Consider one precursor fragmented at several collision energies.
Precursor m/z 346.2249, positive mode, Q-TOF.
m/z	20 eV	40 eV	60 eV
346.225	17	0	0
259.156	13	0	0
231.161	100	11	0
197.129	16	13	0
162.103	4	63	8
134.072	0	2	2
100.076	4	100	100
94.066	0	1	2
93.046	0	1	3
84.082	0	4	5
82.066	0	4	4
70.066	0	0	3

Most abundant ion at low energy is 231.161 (C13H19N4+); at high energy it is 100.076 (C5H10NO+).
1. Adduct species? [M+H]+
2. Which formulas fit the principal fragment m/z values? 259.156 C14H19N4O+; 231.161 C13H19N4+; 197.129 C10H17N2O2+; 162.103 C9H12N3+; 100.076 C5H10NO+
3. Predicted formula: C18H27N5O2
4. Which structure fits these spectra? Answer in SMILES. O=C(C1CCCN1Cc1nnc(C2CC2)n1C1CC1)N1CCOCC1
